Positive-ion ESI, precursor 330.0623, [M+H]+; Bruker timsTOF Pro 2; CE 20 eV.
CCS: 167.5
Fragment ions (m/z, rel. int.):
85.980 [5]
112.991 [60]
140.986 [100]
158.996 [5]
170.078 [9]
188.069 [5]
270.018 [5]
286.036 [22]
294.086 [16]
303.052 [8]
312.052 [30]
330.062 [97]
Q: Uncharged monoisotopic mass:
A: 329.0543
Q: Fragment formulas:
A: 312.052 C14H10ClF3N3+; 294.086 C14H11F3N3O+; 286.036 C12H8ClF3N3+; 170.078 C9H10F2N+; 140.986 C5H2ClN2O+
Q: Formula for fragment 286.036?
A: C12H8ClF3N3+
Q: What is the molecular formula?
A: C14H11ClF3N3O
Q: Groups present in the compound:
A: amide; benzene ring; pyrimidine; trifluoromethyl; aryl chloride
Q: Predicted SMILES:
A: CCN(C(=O)c1ncncc1Cl)c1ccc(C(F)(F)F)cc1
